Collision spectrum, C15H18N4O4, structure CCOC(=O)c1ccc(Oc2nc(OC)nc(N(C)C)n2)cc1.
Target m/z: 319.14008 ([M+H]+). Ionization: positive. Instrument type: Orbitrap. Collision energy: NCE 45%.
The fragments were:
S >30%: 291.10922 [C13H15N4O4+]; 191.08153 | M 5-30%: 71.06025; 85.07591; 96.05551; 319.14041 [C15H19N4O4+]; 178.05002; 83.02388
